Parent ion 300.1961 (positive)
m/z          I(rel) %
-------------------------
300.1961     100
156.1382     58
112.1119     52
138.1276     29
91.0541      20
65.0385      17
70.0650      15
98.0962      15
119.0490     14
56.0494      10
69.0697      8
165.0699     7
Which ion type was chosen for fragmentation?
[M+H]+
What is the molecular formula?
C19H25NO2
Which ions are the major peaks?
156.1382 C9H18NO+, 138.1276 C9H16N+, 112.1119 C7H14N+, 98.0962 C6H12N+, 70.0650 C4H8N+, 69.0697 C5H9+, 65.0385 C5H5+, 56.0494 C3H6N+
SMILES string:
CC1CCN(CC(O)COc2ccc3ccccc3c2)CC1
Instrument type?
Orbitrap ID-X, MSn scans merged into one pseudo-MS2
CE:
stepped or merged NCE 20/40/45/60
